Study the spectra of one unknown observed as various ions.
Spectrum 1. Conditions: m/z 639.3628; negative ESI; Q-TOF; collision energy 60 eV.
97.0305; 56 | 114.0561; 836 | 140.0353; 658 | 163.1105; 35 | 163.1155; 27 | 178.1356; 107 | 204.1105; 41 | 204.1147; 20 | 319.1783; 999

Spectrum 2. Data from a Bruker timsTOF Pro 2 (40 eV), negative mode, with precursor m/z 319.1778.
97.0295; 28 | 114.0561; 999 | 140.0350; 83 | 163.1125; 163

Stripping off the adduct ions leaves 320.1850 from 639.3628 as [2M-H]-; 320.1851 from 319.1778 as [M-H]-.
1. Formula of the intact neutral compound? C16H24N4O3
2. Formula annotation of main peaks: from the [2M-H]- precursor, 319.1783 C16H23N4O3-, 178.1356 C10H16N3-, 140.0353 C6H6NO3-, 114.0561 C5H8NO2-, 97.0305 C5H5O2-
3. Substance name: 3-{[(3-cyclohexyl-1-methyl-1H-pyrazol-4-yl)carbamoyl]amino}cyclobutane-1-carboxylic acid
4. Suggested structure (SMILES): Cn1cc(NC(=O)NC2CC(C(=O)O)C2)c(C2CCCCC2)n1
